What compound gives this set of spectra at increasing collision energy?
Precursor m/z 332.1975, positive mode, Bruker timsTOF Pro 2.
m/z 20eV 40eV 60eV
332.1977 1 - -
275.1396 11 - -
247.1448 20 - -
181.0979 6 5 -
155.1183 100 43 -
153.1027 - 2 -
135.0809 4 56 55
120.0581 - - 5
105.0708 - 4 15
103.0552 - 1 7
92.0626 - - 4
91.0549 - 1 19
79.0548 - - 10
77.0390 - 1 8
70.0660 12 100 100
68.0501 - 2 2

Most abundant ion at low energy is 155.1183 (C8H15N2O+); at high energy it is 70.0660 (C4H8N+).
1. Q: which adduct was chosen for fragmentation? [M+H]+
2. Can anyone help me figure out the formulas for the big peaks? 275.1396 C15H19N2O3+; 247.1448 C14H19N2O2+; 155.1183 C8H15N2O+; 135.0809 C9H11O+; 105.0708 C8H9+; 91.0549 C7H7+; 70.0660 C4H8N+
3. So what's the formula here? C18H25N3O3
4. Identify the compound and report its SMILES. Cc1cc(CNC(=O)N2CCCC2C(=O)NC2CC2)cc(OC)c1
